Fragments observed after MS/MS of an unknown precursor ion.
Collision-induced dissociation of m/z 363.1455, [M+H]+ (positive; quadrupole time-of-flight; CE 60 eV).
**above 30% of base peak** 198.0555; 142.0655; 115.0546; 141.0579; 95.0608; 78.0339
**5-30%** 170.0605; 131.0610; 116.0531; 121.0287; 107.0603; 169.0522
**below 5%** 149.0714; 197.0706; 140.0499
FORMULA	C20H18N4O3
GROUPS	amide; benzene ring; pyridine
SMILES	O=C(CCNC(=O)c1ccc(Oc2cccnc2)cc1)Nc1ccccn1
